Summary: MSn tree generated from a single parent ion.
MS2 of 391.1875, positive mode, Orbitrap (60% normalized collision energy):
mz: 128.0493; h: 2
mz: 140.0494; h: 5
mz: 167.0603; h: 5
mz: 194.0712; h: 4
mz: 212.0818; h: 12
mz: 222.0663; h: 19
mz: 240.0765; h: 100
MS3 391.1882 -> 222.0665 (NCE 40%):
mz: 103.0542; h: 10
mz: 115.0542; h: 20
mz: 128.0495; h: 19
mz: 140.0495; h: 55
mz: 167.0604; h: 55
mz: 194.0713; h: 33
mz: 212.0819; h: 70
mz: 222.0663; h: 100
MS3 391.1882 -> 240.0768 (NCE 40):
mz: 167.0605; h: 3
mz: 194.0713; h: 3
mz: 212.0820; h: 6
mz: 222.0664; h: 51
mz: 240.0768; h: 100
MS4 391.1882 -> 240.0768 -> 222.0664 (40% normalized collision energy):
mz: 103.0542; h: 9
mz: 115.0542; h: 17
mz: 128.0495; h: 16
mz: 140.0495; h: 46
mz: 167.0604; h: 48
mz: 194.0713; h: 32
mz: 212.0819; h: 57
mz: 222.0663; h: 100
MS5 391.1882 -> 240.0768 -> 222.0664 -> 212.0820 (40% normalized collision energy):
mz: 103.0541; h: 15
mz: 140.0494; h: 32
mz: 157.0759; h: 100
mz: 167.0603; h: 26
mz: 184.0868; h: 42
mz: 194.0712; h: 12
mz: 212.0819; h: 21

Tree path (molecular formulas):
C21H23N6O2+ -(C8H15N3O)-> C13H8N3O+
adduct: [M+H]+
formula: C21H22N6O2
smiles: O=C(c1cnn2c(-c3ccccc3)ccnc12)N1CCC(N2CCNC2=O)CC1
